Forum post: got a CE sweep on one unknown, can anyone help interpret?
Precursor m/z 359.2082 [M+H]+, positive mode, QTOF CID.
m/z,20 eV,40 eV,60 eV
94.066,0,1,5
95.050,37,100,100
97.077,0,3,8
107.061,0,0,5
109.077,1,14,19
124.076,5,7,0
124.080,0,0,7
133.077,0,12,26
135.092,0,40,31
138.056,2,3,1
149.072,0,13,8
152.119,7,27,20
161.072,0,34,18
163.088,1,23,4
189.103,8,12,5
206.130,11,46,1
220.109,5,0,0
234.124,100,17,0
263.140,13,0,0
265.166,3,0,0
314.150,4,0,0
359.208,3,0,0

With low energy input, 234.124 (C12H16N3O2+) is the prominent product ion; with high energy input, 95.050 (C6H7O+) is.
Label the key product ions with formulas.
263.140 C14H19N2O3+, 234.124 C12H16N3O2+, 206.130 C11H16N3O+, 189.103 C11H13N2O+, 163.088 C9H11N2O+, 161.072 C9H9N2O+, 152.119 C8H14N3+, 149.072 C8H9N2O+
What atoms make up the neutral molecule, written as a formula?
C19H26N4O3
Compound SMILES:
c1(C)ccoc1CN(C)C(=O)C1CC(=O)N(CC)C1c1cnn(C)c1C
